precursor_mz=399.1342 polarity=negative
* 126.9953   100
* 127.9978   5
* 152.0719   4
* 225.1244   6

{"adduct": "[M+HCOO]-", "candidate_formulas": "C18H18F4N2O (+1.3 ppm), C17H29Cl2FS (+2.5 ppm), C10H22F4N4O3S (+3.2 ppm), C17H23ClN2O4 (+3.8 ppm), C21H17F3N2 (+4.6 ppm); 76 CHNOPSFCl formulas within 10 ppm", "formula": "C17H23ClN2O4", "fragments": "225.1244 C11H17N2O3-, 152.0719 C8H10NO2-, 126.9953 C6H4ClO-", "name": "2-{1-[3-(2-chlorophenoxy)propanoyl]-3-hydroxypiperidin-3-yl}-N-methylacetamide", "smiles": "CNC(=O)CC1(O)CCCN(C(=O)CCOc2ccccc2Cl)C1", "instrument": "Bruker timsTOF Pro 2", "collision_energy": "stepped 20/40/60 eV", "ccs": "189.6"}
